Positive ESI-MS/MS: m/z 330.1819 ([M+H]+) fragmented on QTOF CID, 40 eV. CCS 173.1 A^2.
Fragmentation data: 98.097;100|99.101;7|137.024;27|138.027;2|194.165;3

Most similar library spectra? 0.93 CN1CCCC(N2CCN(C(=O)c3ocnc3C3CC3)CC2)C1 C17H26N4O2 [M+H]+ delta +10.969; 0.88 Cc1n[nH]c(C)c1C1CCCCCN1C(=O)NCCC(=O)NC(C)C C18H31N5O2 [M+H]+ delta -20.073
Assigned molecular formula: C18H23N3O3
Parent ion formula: C18H24N3O3+
Major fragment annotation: 137.024 C7H5O3+, 98.097 C6H12N+
Give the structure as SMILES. Cc1cc(C)n(CC2CCN(C(=O)c3c(O)cccc3O)CC2)n1
Identify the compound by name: 2-{4-[(3,5-dimethyl-1H-pyrazol-1-yl)methyl]piperidine-1-carbonyl}benzene-1,3-diol
